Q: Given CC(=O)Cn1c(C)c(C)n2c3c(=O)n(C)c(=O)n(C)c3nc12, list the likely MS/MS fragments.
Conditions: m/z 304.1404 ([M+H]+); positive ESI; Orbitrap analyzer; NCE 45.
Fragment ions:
Intense (over 30%): 219.1246 247.1192 304.1418
Moderate (5 to 30%): 162.0901 190.0852 232.0960 246.0994
Faint (up to 5%): 192.1134 207.0882 260.1151 261.1231 262.1308
